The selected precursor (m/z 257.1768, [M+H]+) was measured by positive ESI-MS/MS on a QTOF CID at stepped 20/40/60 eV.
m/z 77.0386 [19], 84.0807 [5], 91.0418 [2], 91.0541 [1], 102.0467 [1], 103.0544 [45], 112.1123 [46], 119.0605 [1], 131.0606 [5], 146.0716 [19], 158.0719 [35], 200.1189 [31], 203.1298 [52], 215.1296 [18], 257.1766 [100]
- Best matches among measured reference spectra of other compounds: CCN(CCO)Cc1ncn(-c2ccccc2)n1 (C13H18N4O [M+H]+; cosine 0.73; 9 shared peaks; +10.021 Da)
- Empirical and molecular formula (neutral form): C15H20N4
- Proposed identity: (cyclopropylmethyl)(ethyl)[(1-phenyl-1H-1,2,4-triazol-3-yl)methyl]amine
- Annotation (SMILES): CCN(Cc1ncn(-c2ccccc2)n1)CC1CC1
